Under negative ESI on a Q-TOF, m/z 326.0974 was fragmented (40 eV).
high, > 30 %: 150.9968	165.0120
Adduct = [M-H]-
Neutral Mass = 327.1041
Formula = C17H17N3O2S
Precursor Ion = C17H16N3O2S-
Groups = amide, benzene ring, thiophene, pyrimidine
Name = 2-{4-oxo-3H,4H-thieno[3,2-d]pyrimidin-3-yl}-N-(2-phenylpropyl)acetamide
Smiles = C(C)(CNC(=O)Cn1cnc2ccsc2c1=O)c1ccccc1
